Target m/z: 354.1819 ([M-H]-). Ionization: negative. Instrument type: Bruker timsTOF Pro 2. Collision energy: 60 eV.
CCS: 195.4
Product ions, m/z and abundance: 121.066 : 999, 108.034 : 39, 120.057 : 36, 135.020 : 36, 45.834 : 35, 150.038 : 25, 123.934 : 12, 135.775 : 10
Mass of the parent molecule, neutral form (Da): 355.1896. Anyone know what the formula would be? C20H25N3O3. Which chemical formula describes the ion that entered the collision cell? C20H24N3O3-. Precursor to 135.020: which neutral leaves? C14H21NO. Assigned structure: COc1ncccc1NC(=O)N1CCC(Oc2c(C)cccc2C)CC1.
